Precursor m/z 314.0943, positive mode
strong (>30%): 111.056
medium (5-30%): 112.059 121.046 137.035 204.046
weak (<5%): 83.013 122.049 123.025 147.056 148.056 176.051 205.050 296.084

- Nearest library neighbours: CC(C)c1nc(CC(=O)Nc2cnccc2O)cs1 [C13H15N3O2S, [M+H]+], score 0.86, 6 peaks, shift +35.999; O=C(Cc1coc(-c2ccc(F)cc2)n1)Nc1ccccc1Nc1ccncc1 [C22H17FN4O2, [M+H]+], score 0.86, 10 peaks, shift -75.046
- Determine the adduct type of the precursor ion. [M+H]+
- Formulas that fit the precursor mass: C16H12FN3O3 (+2.4 ppm), C14H9F2N7 (-5.5 ppm), C13H16FN3O3S (-8.4 ppm); 55 CHNOPSFCl formulas within 10 ppm
- Neutral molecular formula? C16H12FN3O3
- 2D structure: O=C(Cc1coc(-c2ccc(F)cc2)n1)Nc1cnccc1O
- Instrument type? Bruker timsTOF Pro 2
- Energy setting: 40 eV
- Collision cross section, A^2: 172.0
